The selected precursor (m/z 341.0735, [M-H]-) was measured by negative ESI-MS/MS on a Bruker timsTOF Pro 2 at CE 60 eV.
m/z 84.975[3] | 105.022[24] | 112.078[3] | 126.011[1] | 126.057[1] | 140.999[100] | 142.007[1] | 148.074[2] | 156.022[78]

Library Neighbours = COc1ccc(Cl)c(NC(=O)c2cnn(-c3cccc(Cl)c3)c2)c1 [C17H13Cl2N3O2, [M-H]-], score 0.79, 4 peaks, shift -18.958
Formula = C15H19ClN2O3S
Precursor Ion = C15H18ClN2O3S-
Fragments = 156.022 C7H7ClNO-; 112.078 C6H10NO-
Groups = amide, methoxy, thioether, benzene ring, aryl chloride
Smiles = CCCC(=O)N1CSCC1C(=O)Nc1cc(OC)ccc1Cl
